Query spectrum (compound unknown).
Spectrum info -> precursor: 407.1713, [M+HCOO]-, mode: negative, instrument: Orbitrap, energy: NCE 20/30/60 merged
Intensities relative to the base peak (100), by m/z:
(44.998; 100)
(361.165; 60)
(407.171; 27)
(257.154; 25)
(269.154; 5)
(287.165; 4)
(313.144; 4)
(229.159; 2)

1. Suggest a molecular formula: C20H26O6
2. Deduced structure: C=C1C(=O)C23CC1CC(O)C2C12COC(O)C1C(C)(C)CCC2OC3=O
3. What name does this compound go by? Nodosin
